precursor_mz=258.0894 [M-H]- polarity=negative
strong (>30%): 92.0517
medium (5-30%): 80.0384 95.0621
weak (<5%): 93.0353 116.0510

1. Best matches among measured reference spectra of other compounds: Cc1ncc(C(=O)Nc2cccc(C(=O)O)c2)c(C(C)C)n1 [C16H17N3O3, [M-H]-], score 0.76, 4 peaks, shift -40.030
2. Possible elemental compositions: C8H16F3N3OS (+0.2 ppm), C10H14FN3O4 (-0.6 ppm), C13H13N3O3 (+3.8 ppm), C7H15F2N3O5 (-5.0 ppm); 21 CHNOPSFCl formulas within 10 ppm
3. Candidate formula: C13H13N3O3
4. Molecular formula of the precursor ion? C13H12N3O3-
5. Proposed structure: C(=O)(Nc1ccc(C(=O)O)cc1)c1cc(CC)[nH]n1
6. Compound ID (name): 4-(5-ethyl-1H-pyrazole-3-amido)benzoic acid
7. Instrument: Bruker timsTOF Pro 2
8. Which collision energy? 60 eV
9. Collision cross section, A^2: 160.6
